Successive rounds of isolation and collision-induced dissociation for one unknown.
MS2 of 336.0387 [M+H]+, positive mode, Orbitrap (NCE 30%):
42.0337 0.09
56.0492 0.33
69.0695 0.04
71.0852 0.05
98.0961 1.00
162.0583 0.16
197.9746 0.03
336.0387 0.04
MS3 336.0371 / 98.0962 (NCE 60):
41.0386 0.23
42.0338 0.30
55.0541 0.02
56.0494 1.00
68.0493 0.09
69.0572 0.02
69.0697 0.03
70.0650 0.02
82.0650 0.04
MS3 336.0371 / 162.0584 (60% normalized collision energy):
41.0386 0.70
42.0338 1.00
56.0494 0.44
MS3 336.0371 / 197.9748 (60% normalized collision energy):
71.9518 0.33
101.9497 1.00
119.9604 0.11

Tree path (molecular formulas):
C11H19BrN3O2S+, minus C5H7BrN2O2S gives C6H12N+
C11H19BrN3O2S+, minus C5H7BrN2 gives C6H12NO2S+
Q: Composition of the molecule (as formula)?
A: C11H18BrN3O2S
Q: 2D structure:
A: Cc1nn(S(=O)(=O)N2CCC(C)CC2)c(C)c1Br
